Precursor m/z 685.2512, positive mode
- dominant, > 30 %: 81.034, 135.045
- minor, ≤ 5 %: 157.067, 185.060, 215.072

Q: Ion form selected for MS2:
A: [2M+H]+
Q: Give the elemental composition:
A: C18H18N2O5
Q: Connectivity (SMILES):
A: O=C(NCc1ccc2c(c1)OCO2)C1CC(=O)N(Cc2ccco2)C1
Q: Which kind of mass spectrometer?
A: Bruker timsTOF Pro 2
Q: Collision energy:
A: 60 eV
Q: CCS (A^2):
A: 249.1
